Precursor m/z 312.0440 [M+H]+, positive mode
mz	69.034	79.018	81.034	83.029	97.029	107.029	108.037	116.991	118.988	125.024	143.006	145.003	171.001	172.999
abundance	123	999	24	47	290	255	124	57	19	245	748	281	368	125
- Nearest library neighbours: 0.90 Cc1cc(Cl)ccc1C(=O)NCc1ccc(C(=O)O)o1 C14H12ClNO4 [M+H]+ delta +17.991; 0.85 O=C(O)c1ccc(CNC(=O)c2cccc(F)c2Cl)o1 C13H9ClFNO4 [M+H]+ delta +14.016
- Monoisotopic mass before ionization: 311.0361
- Which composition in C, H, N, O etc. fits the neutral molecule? C14H11ClFNO4
- Annotate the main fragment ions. 171.001 C8H5ClFO+, 143.006 C7H5ClF+, 79.018 C5H3O+
- How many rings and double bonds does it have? 9
- Give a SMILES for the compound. o1c(CNC(=O)c2cc(C)c(F)cc2Cl)ccc1C(=O)O
- Instrument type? Bruker timsTOF Pro 2
- Energy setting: 60 eV
- Collision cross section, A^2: 166.5
